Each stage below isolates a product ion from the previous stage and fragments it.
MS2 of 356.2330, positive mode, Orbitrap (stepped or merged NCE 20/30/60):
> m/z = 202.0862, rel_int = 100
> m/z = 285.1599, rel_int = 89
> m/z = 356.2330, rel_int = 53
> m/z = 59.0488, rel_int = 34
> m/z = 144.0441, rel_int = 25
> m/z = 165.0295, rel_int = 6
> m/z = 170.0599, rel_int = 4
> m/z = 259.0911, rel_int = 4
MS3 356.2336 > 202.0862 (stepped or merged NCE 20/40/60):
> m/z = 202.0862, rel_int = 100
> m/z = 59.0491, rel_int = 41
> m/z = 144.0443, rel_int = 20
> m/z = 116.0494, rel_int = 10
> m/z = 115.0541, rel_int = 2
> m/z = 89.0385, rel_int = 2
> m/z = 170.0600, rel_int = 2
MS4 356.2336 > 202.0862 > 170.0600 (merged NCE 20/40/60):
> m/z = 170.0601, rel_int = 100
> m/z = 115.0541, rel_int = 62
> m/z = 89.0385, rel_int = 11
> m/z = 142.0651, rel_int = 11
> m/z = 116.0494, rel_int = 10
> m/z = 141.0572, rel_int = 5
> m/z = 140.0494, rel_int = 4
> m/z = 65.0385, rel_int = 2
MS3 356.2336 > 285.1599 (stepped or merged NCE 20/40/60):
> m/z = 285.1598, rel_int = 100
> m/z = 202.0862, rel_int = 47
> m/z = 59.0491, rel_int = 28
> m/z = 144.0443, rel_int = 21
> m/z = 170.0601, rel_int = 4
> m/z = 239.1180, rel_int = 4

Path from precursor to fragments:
C21H30N3O2+ -(C9H18N2)-> C12H12NO2+ -(CH4O)-> C11H8NO+
C21H30N3O2+ -(C4H9N)-> C17H21N2O2+
Adduct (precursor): [M+H]+. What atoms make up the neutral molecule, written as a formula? C21H29N3O2. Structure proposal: COCCn1cc(C(=O)N2CCCC2CN2CCCC2)c2ccccc21.
